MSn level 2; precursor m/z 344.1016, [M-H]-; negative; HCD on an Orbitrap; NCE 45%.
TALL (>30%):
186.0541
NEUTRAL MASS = 345.1089
FORMULA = C18H14F3N3O
SMILES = C(F)(F)(F)c1cccc2c1CCN2C(=O)Cc1c[nH]c2ncccc12
